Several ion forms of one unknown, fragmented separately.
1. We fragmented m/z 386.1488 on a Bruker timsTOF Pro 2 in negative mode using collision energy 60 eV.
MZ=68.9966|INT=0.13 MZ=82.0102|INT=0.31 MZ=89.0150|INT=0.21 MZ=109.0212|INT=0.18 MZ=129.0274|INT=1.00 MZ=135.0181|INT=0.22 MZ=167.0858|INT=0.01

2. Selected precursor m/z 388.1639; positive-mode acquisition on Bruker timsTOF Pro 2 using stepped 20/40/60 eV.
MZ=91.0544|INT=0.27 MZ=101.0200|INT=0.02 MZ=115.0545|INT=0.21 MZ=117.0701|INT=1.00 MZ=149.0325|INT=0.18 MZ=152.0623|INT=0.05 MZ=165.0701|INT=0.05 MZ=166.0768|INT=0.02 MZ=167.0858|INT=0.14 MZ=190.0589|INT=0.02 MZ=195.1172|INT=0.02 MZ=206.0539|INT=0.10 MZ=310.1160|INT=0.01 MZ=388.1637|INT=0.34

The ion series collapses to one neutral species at 387.1561 from 386.1488 as [M-H]-, 387.1566 from 388.1639 as [M+H]+.
Question: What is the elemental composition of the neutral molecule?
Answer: C21H20F3N3O
Question: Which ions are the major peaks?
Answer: from the [M-H]- precursor, 135.0181 C4H2F3N2-, 129.0274 C5H3F2N2-, 109.0212 C5H2FN2-, 89.0150 C5HN2-, 68.9966 CF3-
Question: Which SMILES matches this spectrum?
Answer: O=C(Cn1ccc(C(F)(F)F)n1)NCCC(c1ccccc1)c1ccccc1
